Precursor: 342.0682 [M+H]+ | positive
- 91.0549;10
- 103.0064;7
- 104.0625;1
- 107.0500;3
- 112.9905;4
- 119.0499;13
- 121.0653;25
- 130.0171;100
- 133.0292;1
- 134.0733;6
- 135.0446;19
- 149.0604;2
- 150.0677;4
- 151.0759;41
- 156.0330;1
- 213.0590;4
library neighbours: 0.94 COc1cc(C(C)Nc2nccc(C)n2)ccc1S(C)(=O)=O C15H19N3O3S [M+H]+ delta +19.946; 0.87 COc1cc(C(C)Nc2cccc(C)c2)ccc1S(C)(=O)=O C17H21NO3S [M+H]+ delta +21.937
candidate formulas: C15H11F4N3S (-0.2 ppm), C12H21ClNO4PS (-2.4 ppm), C14H16ClN3O3S (+2.4 ppm), C12H12FN5O4S (+4.5 ppm); 106 CHNOPSFCl formulas within 10 ppm
formula: C14H16ClN3O3S
smiles: COc1cc(C(C)Nc2ncc(Cl)cn2)ccc1S(C)(=O)=O
name: 5-chloro-N-[1-(4-methanesulfonyl-3-methoxyphenyl)ethyl]pyrimidin-2-amine
instrument: Bruker timsTOF Pro 2
collision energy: 40 eV
ccs: 178.1
